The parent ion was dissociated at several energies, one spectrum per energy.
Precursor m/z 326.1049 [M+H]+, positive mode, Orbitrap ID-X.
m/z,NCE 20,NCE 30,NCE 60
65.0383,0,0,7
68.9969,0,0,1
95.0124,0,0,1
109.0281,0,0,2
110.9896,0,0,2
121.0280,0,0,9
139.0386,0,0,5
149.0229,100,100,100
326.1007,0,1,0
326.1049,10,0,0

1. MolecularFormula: C15H19NO5S
2. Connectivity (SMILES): CC(C)CS(=O)(=O)C1CN(C(=O)c2ccc3c(c2)OCO3)C1
